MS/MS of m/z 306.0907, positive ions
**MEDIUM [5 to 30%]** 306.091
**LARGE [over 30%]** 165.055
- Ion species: [M+H]+
- Candidate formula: C14H15N3O3S
- Best-matching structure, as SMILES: c1(C2CC2)nnc(NC(=O)c2cccc(OC)c2OC)s1
- What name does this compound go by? N-(5-cyclopropyl-1,3,4-thiadiazol-2-yl)-2,3-dimethoxybenzamide
- MS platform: Orbitrap ID-X
- Which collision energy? NCE 30
